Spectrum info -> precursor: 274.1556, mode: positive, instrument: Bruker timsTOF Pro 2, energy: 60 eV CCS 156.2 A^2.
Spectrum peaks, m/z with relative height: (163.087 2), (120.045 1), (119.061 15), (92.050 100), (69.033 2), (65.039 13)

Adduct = [M+H]+
Formula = C15H19N3O2
Smiles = Cc1cccc(C(=O)N2CCN(C(=O)C3CC3)CC2)n1
